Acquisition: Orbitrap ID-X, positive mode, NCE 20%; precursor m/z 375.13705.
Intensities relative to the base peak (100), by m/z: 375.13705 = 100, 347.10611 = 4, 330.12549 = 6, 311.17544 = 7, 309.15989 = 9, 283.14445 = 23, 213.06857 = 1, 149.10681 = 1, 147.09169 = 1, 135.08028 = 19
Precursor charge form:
[M+H]+
Neutral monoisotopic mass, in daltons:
374.1300
Which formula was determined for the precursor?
C19H23N2O4S+
Which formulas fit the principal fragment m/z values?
309.15989 C19H21N2O2+; 283.14445 C17H19N2O2+; 135.08028 C9H11O+
Q: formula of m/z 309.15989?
C19H21N2O2+
Lost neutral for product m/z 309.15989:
H2O2S
Deduce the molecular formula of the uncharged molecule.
C19H22N2O4S
double_bond_equivalents:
10
Structural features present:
amide, aniline nitrogen, sulfonamide, benzene ring
Predicted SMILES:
CCOc1ccc(CC(=O)Nc2ccc(N3CCCS3(=O)=O)cc2)cc1
